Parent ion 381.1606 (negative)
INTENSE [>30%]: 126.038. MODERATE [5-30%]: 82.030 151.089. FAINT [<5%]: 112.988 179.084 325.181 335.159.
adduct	[M+HCOO]-
candidate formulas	C16H24N4O2S (+1.2 ppm), C14H29N2O3PS (-3.7 ppm), C10H24ClF3N6O (-8.4 ppm), C13H25ClF4N2O (+9.6 ppm); 42 CHNOPSFCl formulas within 10 ppm
formula	C16H24N4O2S
precursor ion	C17H25N4O4S-
fragments	179.084 C9H11N2O2-; 126.038 C6H8NS-; 82.030 C4H4NO-
rdbe	7
smiles	CC(C)c1csc(CNC(=O)NCC2CC(=O)N(C3CC3)C2)n1
instrument	Bruker timsTOF Pro 2
collision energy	40 eV
ccs	201.0
